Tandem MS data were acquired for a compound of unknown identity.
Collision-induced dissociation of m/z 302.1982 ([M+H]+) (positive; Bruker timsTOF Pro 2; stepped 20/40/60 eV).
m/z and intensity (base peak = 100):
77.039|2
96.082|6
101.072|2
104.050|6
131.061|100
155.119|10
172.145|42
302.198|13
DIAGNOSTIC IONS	77.039 = phenyl
FORMULA	C16H23N5O
RDBE	8
GROUPS	amide, secondary amine, tertiary amine, benzene ring, piperidine, imidazole
SMILES	CNC(=O)CN1CCC(NCc2ccc3[nH]cnc3c2)CC1
NAME	2-(4-{[(1H-1,3-benzodiazol-5-yl)methyl]amino}piperidin-1-yl)-N-methylacetamide
